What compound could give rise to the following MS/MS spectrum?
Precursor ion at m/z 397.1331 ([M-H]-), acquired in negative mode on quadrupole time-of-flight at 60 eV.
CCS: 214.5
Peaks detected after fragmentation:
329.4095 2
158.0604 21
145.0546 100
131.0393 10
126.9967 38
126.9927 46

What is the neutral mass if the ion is [M-H]-? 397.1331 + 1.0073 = 398.1404 Da.
For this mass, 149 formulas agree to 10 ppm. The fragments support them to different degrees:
C17H20F2N4O5 +0.5 ppm, 99%
C12H26N6O5S2 -0.6 ppm, 99%
C22H23ClN2O3 +1.6 ppm, 99%
Equal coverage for C22H23ClN2O3 and C17H20F2N4O5 in the MS/MS; the formula we report is C22H23ClN2O3 (+1.6 ppm, RDBE 12).
Annotated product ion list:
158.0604 C10H8NO-, loss of C12H14ClNO2
126.9967 C6H4ClO-, loss of C16H18N2O2
Substructures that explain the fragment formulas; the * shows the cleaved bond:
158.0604 *CCc1ccc2c(c1)CC(=O)N2
126.9967 *Oc1cccc(Cl)c1
The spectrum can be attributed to 5-{4-[(3R)-3-(3-chlorophenoxy)pyrrolidin-1-yl]-4-oxobutyl}-2,3-dihydro-1H-indol-2-one, C22H23ClN2O3, O=C1Cc2cc(CCCC(=O)N3CCC(Oc4cccc(Cl)c4)C3)ccc2N1.
